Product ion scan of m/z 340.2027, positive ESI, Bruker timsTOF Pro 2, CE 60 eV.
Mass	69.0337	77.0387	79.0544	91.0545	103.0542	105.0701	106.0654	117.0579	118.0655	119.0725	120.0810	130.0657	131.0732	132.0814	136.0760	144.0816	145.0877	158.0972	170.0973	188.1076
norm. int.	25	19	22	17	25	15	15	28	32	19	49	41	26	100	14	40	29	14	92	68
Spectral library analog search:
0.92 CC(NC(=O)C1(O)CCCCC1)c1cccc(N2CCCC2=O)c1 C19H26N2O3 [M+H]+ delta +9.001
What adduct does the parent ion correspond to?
[M+H]+
Mass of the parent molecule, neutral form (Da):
339.1947
MolecularFormula:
C20H25N3O2
List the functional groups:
lactam, secondary amine, benzene ring
Tentative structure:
CC(NCc1noc2c1CCCC2)c1cccc(N2CCCC2=O)c1
Name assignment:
1-[3-(1-{[(4,5,6,7-tetrahydro-1,2-benzoxazol-3-yl)methyl]amino}ethyl)phenyl]pyrrolidin-2-one
